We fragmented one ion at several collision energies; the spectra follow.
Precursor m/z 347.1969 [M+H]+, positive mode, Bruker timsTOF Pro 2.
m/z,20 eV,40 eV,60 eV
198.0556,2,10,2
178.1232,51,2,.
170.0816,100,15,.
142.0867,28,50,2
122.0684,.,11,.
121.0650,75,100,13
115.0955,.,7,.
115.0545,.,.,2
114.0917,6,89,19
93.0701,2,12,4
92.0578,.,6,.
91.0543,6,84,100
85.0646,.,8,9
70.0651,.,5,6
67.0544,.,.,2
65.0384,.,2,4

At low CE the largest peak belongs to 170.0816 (C8H12NO3+); by high CE, 91.0543 (C7H7+) is largest.
Question: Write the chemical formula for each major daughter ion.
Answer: 178.1232 C11H16NO+, 170.0816 C8H12NO3+, 142.0867 C7H12NO2+, 121.0650 C8H9O+, 114.0917 C6H12NO+, 93.0701 C7H9+, 91.0543 C7H7+
Question: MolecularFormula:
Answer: C19H26N2O4
Question: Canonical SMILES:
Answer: COc1ccccc1CN(C(=O)CN1CCCCC(O)C1=O)C1CC1
Question: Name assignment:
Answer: N-cyclopropyl-2-(3-hydroxy-2-oxoazepan-1-yl)-N-[(2-methoxyphenyl)methyl]acetamide
